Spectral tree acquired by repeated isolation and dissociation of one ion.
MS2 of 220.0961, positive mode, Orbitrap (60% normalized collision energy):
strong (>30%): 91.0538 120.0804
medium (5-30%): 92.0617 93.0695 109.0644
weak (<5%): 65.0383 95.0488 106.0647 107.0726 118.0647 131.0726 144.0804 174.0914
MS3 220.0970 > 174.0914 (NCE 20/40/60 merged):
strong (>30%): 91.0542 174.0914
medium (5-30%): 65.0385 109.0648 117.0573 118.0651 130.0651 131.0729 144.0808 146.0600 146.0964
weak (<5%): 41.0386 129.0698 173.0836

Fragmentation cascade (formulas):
C12H14NO3+ -(CH2O2)-> C11H12NO+
Adduct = [M+H]+
Formula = C12H13NO3
Smiles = Cc1cccc(N2CC(C(=O)O)CC2=O)c1
